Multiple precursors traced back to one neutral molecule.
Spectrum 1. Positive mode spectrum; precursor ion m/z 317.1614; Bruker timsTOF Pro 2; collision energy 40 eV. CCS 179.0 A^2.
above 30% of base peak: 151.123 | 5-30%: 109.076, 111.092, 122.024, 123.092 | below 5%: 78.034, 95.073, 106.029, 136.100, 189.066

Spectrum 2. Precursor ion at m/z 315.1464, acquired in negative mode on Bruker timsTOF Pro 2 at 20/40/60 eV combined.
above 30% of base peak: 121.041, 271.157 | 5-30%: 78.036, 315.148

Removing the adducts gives 316.1541 from 317.1614 as [M+H]+; 316.1537 from 315.1464 as [M-H]-.
FORMULA: C16H20N4O3
FRAGMENTS: from the [M-H]- precursor, 271.157 C15H19N4O-, 121.041 C6H5N2O-, 78.036 C5H4N-
SMILES: CCC(NC(=O)c1cccc(C(=O)O)n1)c1c(C)nn(C)c1C
NAME: 6-{[1-(1,3,5-trimethyl-1H-pyrazol-4-yl)propyl]carbamoyl}pyridine-2-carboxylic acid
